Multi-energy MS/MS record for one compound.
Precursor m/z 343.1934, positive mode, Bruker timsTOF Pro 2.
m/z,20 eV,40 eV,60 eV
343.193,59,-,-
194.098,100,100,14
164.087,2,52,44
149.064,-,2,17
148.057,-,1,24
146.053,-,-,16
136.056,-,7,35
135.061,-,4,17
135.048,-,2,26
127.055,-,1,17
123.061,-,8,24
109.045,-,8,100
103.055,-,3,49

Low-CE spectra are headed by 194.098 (C11H13FNO+); high-CE spectra are headed by 109.045 (C7H6F+).
1. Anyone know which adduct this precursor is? [M+H]+
2. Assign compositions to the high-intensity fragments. 194.098 C11H13FNO+, 164.087 C10H11FN+, 149.064 C9H8FN+, 148.057 C9H7FN+, 146.053 C10H7F+, 136.056 C8H7FN+, 135.061 C9H8F+, 135.048 C8H6FN+
3. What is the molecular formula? C19H23FN4O
4. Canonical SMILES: Fc1cccc(C2CN(Cc3nnc(C4CC4)n3C3CC3)CCO2)c1
